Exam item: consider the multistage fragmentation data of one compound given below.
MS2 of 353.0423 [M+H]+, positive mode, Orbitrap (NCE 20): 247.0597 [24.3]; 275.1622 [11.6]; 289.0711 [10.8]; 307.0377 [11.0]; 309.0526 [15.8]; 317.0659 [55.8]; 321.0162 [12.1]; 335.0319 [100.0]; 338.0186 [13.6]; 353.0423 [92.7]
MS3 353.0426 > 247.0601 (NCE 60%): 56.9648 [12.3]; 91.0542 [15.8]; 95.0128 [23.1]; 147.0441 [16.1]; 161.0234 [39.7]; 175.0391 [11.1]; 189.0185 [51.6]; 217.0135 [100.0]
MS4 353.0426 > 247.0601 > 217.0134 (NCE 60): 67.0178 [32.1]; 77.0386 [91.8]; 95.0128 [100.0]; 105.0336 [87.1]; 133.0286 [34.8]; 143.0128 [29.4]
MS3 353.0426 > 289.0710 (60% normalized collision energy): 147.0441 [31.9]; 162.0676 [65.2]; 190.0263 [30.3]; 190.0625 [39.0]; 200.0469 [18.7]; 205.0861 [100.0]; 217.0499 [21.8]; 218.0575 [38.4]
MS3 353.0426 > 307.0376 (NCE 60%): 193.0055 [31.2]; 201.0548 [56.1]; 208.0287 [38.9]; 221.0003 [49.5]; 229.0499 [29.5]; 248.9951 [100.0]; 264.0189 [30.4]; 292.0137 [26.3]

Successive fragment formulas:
C16H14ClO7+ -(C3H3ClO2)-> C13H11O5+ -(C2H6)-> C11H5O5+
C16H14ClO7+ -(CHClO)-> C15H13O6+
C16H14ClO7+ -(CH2O2)-> C15H12ClO5+
- Best-fit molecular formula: C16H13ClO7
- Into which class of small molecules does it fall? Phenylpropanoids and polyketides > Isocoumarins and derivatives
- Predicted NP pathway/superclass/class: Shikimates and Phenylpropanoids; Coumarins
- Please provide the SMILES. COC1=C(Cl)C(C)(O)c2c(oc(=O)c3c(O)cc(OC)cc23)C1=O
- Exam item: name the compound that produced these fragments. (1R)-2-chloro-1,7-dihydroxy-3,9-dimethoxy-1-methylbenzo[c]chromene-4,6-dione
- Name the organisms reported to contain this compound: Rhizopycnis vagum
